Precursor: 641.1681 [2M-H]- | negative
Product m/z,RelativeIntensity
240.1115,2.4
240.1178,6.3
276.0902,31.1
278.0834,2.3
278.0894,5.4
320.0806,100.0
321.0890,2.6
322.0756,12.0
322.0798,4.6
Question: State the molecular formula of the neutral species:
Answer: C15H16ClN3O3
Question: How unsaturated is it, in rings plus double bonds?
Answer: 9
Question: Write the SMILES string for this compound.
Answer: CCn1nc(C)c(C(=O)Nc2cc(Cl)cc(C(=O)O)c2)c1C
Question: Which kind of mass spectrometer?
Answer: Bruker timsTOF Pro 2
Question: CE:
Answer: 40 eV
Question: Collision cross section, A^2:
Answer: 251.6
